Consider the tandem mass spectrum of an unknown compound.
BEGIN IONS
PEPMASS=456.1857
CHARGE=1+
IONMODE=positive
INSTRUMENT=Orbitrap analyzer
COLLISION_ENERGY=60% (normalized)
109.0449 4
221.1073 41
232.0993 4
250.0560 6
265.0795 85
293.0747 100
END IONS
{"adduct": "[M+H]+", "formula": "C26H25N5OS", "rdbe": "17", "smiles": "C1Cc2c(c(C)nn2-c2ccccc2)-c2sc(C(=O)N3CCN(c4ccccn4)CC3)cc21", "name": "1-{8-METHYL-6-PHENYL-4H,5H,6H-THIENO[2,3-E]INDAZOLE-2-CARBONYL}-4-(PYRIDIN-2-YL)PIPERAZINE"}
